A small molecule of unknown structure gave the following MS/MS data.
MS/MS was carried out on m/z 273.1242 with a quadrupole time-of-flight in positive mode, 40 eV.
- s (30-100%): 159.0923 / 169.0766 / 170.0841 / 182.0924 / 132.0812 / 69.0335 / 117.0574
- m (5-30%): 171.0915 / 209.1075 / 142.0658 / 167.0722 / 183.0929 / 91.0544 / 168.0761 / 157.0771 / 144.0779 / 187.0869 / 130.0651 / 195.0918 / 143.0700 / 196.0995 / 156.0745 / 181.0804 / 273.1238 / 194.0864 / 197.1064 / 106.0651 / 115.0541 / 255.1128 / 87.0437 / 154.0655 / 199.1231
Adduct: [M+H]+
Precursor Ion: C15H17N2O3+
Formula: C15H16N2O3
Smiles: Cc1ccccc1-n1nccc1C1OCCC1C(=O)O
Name: (2S,3S)-2-[1-(2-methylphenyl)-1H-pyrazol-5-yl]oxolane-3-carboxylic acid
